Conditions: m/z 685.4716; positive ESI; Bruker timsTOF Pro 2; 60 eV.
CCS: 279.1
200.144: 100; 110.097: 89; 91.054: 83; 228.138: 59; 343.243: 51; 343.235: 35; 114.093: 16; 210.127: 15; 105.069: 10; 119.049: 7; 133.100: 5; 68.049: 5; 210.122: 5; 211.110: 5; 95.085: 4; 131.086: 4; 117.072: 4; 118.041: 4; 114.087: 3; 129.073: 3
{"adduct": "[2M+H]+", "formula": "C21H30N2O2", "precursor_ion": "C42H61N4O4+", "smiles": "CC1CN(Cc2ccc(C(=O)NC(C3CC3)C3CC3)cc2)CC(C)O1"}
